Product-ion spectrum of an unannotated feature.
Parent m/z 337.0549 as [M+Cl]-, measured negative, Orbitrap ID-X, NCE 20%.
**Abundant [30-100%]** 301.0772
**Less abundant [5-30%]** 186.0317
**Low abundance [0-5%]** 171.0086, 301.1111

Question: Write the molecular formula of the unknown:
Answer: C13H19ClN2O2S
Question: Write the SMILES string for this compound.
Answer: COc1cc(NC(=S)NCC(C)C)c(OC)cc1Cl
